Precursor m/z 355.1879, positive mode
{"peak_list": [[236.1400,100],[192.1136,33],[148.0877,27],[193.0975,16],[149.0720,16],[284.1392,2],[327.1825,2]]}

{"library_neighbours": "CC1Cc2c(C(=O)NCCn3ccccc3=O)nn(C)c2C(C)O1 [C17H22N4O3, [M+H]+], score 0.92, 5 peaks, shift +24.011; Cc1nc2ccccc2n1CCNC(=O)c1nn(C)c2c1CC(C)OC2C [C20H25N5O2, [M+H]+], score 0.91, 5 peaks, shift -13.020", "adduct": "[M+H]+", "formula": "C18H22N6O2", "fragments": "236.1400 C12H18N3O2+, 193.0975 C10H13N2O2+, 192.1136 C10H14N3O+, 149.0720 C8H9N2O+, 148.0877 C8H10N3+", "smiles": "CC1Cc2c(C(=O)NCCn3nnc4ccccc43)nn(C)c2C(C)O1", "instrument": "Bruker timsTOF Pro 2", "collision_energy": "20/40/60 eV combined", "ccs": "184.0"}
